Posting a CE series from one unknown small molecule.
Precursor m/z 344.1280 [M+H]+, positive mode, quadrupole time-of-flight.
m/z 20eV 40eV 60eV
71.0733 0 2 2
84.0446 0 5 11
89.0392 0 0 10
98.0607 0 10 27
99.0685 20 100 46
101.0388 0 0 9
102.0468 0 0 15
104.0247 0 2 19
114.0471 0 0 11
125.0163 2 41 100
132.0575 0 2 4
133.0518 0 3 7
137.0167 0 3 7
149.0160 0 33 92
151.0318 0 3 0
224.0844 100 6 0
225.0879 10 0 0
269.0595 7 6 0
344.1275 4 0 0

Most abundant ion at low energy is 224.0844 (C12H15ClNO+); at high energy it is 125.0163 (C7H6Cl+).
{"fragments": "224.0844 C12H15ClNO+; 149.0160 C9H6Cl+; 125.0163 C7H6Cl+; 114.0471 C9H6+; 104.0247 C5H2N3+; 102.0468 C8H6+; 98.0607 C5H8NO+; 89.0392 C7H5+", "formula": "C17H18ClN5O", "smiles": "CN1CCOC(C(Nc2cnc(C#N)cn2)c2ccc(Cl)cc2)C1", "name": "5-{[(4-chlorophenyl)(4-methylmorpholin-2-yl)methyl]amino}pyrazine-2-carbonitrile"}
